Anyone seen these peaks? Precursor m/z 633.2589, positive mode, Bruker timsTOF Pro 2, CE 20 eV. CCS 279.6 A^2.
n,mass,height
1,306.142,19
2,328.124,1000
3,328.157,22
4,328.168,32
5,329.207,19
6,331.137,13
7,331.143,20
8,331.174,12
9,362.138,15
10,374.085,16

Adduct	[2M+Na]+
Formula	C16H17F2N3O
Precursor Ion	C32H34F4N6NaO2+
Fragments	328.124 C16H17F2N3NaO+
Rdbe	9
